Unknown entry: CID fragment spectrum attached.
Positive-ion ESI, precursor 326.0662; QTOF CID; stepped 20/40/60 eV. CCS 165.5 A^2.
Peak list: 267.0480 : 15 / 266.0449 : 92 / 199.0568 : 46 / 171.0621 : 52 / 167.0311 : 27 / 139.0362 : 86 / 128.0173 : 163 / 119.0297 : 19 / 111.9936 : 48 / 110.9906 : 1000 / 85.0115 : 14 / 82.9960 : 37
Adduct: [M+H]+
Neutral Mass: 325.0584
Precursor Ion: C15H14F2NO3S+
Formula: C15H13F2NO3S
Rdbe: 9
Smiles: COC(=O)C(C)(NC(=O)c1cccs1)c1cc(F)ccc1F
Name: methyl 2-(2,5-difluorophenyl)-2-[(thiophen-2-yl)formamido]propanoate
